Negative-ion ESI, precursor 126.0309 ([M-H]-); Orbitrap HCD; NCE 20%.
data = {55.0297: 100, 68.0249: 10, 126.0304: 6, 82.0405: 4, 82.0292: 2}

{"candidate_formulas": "C4H5N3O2 (0.0 ppm)", "formula": "C4H5N3O2", "precursor_ion": "C4H4N3O2-", "fragments": "82.0405 C3H4N3-; 68.0249 C2H2N3-", "smiles": "O=C(O)Cn1cnnc1"}
